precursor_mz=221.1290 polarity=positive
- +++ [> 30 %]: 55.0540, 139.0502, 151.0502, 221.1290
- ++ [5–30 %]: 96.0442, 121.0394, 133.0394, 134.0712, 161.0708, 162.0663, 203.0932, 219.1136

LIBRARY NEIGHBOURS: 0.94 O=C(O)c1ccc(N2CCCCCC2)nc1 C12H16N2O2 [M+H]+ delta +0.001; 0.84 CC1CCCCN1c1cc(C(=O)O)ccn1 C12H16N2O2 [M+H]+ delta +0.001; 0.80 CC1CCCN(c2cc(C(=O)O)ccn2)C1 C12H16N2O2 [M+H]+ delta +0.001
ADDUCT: [M+H]+
FORMULA: C12H16N2O2
FRAGMENTS: 203.0932 C12H13NO2+; 161.0708 C9H9N2O+; 55.0540 C4H7+
INSTRUMENT: Orbitrap ID-X
COLLISION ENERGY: NCE 45%
